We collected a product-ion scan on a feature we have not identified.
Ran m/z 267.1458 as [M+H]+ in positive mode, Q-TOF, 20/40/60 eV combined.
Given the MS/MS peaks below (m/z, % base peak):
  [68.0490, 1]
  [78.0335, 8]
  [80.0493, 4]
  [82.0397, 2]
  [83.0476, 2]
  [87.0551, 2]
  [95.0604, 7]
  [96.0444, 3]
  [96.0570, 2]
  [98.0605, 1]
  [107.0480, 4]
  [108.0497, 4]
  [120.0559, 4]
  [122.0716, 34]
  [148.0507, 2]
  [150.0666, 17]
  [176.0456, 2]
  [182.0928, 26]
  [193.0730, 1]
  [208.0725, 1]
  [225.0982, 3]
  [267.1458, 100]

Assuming [M+H]+, what neutral mass results? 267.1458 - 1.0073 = 266.1385 Da.
Of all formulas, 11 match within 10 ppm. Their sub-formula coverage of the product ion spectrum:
C12H18N4O3 +2.4 ppm, 95%
C10H23N2O4P -3.8 ppm, 77%
C11H23ClN2O3 -4.5 ppm, 69%
C10H15FN8 -6.9 ppm, 74%
The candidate C12H18N4O3 wins on explained fragment intensity; error +2.4 ppm, RDBE 6.
Given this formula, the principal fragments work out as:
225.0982 C9H13N4O3+, loss of propene (C3H6)
182.0928 C8H12N3O2+, loss of C4H7NO
150.0666 C7H8N3O+, loss of C5H11NO2
122.0716 C6H8N3+, loss of C6H11NO3
120.0559 C6H6N3+, loss of C6H13NO3
Spectrum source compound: COC(=O)C1CCc2nnc(C(=O)NC(C)C)n2C1, C12H18N4O3.
